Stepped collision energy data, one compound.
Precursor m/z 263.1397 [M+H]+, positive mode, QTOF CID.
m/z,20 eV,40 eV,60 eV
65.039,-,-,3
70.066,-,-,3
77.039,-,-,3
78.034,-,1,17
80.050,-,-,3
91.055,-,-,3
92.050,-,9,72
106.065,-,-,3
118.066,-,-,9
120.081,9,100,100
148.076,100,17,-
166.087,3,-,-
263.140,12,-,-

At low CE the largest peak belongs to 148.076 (C9H10NO+); by high CE, 120.081 (C8H10N+) is largest.
Question: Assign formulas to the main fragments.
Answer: 148.076 C9H10NO+; 120.081 C8H10N+; 92.050 C6H6N+; 78.034 C5H4N+
Question: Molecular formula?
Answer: C14H18N2O3
Question: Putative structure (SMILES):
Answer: O=C(O)C1CCCN1C(=O)CCCc1ccccn1
